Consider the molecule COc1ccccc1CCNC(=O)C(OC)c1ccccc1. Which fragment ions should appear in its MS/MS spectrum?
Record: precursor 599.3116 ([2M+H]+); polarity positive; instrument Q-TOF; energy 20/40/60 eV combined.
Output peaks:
192.151: 19; 268.131: 30 C17H18NO2+; 268.145: 32; 300.153: 100
CCS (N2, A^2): 232.4
